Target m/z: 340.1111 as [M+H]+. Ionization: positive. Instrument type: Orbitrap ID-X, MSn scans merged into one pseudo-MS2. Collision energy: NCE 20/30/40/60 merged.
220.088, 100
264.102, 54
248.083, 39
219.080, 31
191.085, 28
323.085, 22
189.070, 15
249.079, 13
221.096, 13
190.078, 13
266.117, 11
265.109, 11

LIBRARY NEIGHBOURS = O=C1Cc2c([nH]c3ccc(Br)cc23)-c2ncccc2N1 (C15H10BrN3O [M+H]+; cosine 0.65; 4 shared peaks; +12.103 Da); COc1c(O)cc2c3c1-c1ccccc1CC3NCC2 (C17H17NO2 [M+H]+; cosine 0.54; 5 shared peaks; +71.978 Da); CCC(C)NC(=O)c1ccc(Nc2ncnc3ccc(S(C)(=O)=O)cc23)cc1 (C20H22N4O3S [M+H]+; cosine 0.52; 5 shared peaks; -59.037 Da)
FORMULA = C18H17N3O2S
FRAGMENTS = 323.085 C18H15N2O2S+, 264.102 C17H14NO2+, 249.079 C16H11NO2+, 221.096 C16H13O+, 219.080 C16H11O+, 191.085 C15H11+, 190.078 C15H10+, 189.070 C15H9+
SMILES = COc1cc2c(-c3ccccc3)c(C)oc2cc1C=NNC(N)=S
